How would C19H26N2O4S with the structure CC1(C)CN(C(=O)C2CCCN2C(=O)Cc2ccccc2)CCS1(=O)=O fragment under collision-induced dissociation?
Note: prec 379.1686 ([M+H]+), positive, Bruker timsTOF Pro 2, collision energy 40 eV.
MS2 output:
70.065,100(C4H8N+)  91.054,20(C7H7+)  123.060,3  188.108,10(C12H14NO+)
CCS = 187.2
